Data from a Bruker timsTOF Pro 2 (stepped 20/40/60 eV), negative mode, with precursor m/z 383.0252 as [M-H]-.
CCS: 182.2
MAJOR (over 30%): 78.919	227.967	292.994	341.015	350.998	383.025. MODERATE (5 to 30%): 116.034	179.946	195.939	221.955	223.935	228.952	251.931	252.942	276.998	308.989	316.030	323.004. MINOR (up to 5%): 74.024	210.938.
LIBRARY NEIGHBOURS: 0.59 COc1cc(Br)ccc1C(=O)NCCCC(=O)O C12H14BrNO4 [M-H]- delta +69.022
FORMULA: C15H17BrN2O5
PRECURSOR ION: C15H16BrN2O5-
FRAGMENTS: 350.998 C14H12BrN2O4-, 341.015 C13H14BrN2O4-, 323.004 C13H12BrN2O3-, 308.989 C12H10BrN2O3-, 292.994 C12H10BrN2O2-, 251.931 C9H3BrNO3-, 227.967 C8H7BrNO2-, 78.919 Br-
DIAGNOSTIC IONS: 78.919 = bromide
SMILES: COC(=O)c1ccc(Br)cc1NC(=O)COC1CN(C(C)=O)C1
